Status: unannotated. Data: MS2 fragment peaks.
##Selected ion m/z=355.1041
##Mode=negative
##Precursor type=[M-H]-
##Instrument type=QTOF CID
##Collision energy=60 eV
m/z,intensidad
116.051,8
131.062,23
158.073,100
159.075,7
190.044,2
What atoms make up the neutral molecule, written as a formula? C18H17FN4OS. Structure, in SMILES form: Cc1ccccc1-n1cnnc1SCCC(=O)Nc1ccccc1F.
